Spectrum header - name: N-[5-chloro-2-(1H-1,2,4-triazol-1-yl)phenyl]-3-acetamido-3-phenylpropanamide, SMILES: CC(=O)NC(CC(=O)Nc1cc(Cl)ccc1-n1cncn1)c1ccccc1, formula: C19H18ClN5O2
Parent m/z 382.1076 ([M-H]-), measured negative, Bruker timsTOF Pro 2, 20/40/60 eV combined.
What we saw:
over 30%: m/z 166.018 193.029 [C8H6ClN4-] 382.108 [C19H17ClN5O2-]
5 to 30%: m/z 130.041 340.097 [C17H15ClN5O-]
up to 5%: m/z 217.029 [C10H6ClN4-] 323.071 [C17H12ClN4O-]
